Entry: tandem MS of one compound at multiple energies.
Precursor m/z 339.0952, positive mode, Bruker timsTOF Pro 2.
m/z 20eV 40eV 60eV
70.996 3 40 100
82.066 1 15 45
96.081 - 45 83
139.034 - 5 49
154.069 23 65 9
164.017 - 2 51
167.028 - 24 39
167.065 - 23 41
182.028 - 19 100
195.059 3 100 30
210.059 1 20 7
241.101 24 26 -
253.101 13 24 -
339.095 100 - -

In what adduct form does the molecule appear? [M+H]+. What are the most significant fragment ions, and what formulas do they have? 253.101 C12H17N2O2S+, 241.101 C11H17N2O2S+, 210.059 C10H12NO2S+, 195.059 C9H11N2OS+, 182.028 C8H8NO2S+, 167.065 C8H11N2S+, 164.017 C8H6NOS+, 154.069 C8H12NS+. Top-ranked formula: C14H18N4O2S2. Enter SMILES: CCOC(=O)c1csc(C2CCN(Cc3csnn3)CC2)n1.
